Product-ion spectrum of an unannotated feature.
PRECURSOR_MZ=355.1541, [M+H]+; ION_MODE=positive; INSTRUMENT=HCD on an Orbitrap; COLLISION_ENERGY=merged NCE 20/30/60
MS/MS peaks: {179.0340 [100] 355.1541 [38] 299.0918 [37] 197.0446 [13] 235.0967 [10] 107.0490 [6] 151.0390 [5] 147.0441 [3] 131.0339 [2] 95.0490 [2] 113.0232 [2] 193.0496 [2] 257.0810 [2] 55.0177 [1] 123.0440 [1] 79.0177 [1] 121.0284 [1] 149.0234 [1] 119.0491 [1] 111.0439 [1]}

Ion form [M+H]+; neutral M computed as 355.1541 - 1.0073 = 354.1468.
Candidates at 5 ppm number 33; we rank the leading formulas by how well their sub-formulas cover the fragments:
C21H22O5 +0.3 ppm, 100%
C19H24F2O2S +0.9 ppm, 100%
C18H23FO6 -2.9 ppm, 80%
C16H25F3O3S -2.3 ppm, 74%
C14H19FN6O4 +4.6 ppm, 74%
Result: C21H22O5 (+0.3 ppm, RDBE 11). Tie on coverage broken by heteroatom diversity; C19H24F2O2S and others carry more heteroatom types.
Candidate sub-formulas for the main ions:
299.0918 C17H15O5+, loss of butene (C4H8)
235.0967 C13H15O4+, loss of C8H8O
179.0340 C9H7O4+, loss of C12H16O
151.0390 C8H7O3+, loss of C13H16O2
107.0490 C7H7O+, loss of C14H16O4; hydroxybenzyl
Substructure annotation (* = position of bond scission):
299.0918 *Cc1c(O)cc(OC)c2c1OC(c1ccc(O)cc1)CC2=O
235.0967 *Oc1c(CC=C(C)C)c(O)cc(OC)c1C(*)=O
107.0490 *C(*)c1ccc(O)cc1
Pretty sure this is Isoxanthohumol(Sophora), C21H22O5, SMILES CC(C)=CCc1c(O)cc(OC)c2c1OC(c1ccc(O)cc1)CC2=O.
Natural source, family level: Cannabaceae
